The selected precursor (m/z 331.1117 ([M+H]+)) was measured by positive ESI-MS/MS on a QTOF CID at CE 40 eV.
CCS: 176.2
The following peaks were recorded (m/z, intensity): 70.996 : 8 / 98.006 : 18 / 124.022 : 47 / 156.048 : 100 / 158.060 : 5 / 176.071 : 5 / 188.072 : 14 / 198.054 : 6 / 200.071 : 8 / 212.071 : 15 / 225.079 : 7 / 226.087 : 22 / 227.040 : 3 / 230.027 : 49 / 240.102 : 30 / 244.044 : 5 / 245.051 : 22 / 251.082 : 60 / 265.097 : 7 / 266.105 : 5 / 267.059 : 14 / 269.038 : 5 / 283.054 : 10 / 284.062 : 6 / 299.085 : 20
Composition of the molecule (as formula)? C17H18N2O3S. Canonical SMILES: COc1ccc2c(OCc3csc(C(C)OC)n3)ccnc2c1.
